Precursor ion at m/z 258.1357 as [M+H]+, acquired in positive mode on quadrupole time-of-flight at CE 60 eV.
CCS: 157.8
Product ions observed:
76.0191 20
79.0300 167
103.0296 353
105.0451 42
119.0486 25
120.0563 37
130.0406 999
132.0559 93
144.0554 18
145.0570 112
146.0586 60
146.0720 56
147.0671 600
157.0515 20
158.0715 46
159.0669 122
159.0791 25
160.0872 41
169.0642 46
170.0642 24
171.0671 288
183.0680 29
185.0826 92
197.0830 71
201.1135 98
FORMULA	C13H15N5O
SMILES	CC1(C)CNC(=O)C1Nc1ccc2nccnc2n1
